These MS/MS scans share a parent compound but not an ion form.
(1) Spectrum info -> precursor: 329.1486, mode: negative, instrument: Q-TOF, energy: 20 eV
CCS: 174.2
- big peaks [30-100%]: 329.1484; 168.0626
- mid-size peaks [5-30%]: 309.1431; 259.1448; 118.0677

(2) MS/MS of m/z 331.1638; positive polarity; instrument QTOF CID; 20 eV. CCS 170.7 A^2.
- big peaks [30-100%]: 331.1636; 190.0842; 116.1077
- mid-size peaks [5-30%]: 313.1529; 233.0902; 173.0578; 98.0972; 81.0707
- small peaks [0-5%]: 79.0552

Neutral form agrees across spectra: 330.1559 from 329.1486 as [M-H]-, 330.1565 from 331.1638 as [M+H]+.
FORMULA: C16H21F3N2O2
FRAGMENTS: from the [M-H]- precursor, 309.1431 C16H19F2N2O2-, 259.1448 C15H19N2O2-, 168.0626 C9H8F2N-
SMILES: CC1(C)C(O)CC1NC(=O)NC(Cc1ccccc1)C(F)(F)F
